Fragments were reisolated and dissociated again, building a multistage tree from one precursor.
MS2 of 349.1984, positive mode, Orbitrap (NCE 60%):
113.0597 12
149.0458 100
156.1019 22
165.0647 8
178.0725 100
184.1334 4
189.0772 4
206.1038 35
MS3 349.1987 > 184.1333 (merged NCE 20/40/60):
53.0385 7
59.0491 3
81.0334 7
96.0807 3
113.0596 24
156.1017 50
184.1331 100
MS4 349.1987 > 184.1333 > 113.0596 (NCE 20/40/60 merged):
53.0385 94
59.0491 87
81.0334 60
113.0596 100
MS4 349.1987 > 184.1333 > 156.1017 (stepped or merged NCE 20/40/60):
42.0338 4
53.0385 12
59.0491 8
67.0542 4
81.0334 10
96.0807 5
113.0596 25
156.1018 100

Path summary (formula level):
C16H25N6O3+ -(C6H7N5O)-> C10H18NO2+ -(C4H9N)-> C6H9O2+
C16H25N6O3+ -(C6H7N5O)-> C10H18NO2+ -(C2H4)-> C8H14NO2+
ADDUCT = [M+H]+
FORMULA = C16H24N6O3
SMILES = COC(=O)C1CCN(CCCNc2nc3c(cnn3C)c(=O)[nH]2)CC1
